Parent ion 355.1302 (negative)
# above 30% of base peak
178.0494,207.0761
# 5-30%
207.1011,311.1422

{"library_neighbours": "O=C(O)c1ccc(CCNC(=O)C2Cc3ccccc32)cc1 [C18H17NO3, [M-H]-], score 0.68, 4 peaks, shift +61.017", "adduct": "[M-H]-", "candidate_formulas": "C19H20N2O5 (+0.7 ppm), C12H22F6N2OS (+5.0 ppm), C17H17FN6O2 (-6.2 ppm), C11H25ClN6O3S (-6.3 ppm), C15H26ClFO6 (-7.6 ppm); 84 CHNOPSFCl formulas within 10 ppm", "formula": "C19H20N2O5", "precursor_ion": "C19H19N2O5-", "fragments": "207.0761 C10H11N2O3-, 178.0494 C9H8NO3-", "name": "5-({[5-oxo-1-(2-phenylethyl)pyrrolidin-3-yl]formamido}methyl)furan-2-carboxylic acid", "smiles": "O=C(O)c1ccc(CNC(=O)C2CC(=O)N(CCc3ccccc3)C2)o1", "instrument": "Bruker timsTOF Pro 2", "collision_energy": "20/40/60 eV combined", "ccs": "193.8"}
